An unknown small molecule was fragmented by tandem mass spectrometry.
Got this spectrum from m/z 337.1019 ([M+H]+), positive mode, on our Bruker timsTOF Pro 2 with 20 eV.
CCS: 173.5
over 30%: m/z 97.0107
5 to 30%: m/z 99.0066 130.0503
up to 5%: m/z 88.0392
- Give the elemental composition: C16H17FN2O3S
- What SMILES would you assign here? COC(=O)NCCC(=O)N(Cc1cccs1)c1ccc(F)cc1
